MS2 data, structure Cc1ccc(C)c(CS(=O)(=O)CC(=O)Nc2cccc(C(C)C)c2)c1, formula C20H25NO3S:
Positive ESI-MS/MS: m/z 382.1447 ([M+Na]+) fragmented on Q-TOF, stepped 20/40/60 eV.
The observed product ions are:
m/z & Abundance \\
382.146 & 100 \\
318.185 & 15 \\
198.090 & 4 \\
119.086 & 90 \\
117.071 & 4 \\
91.055 & 17 \\
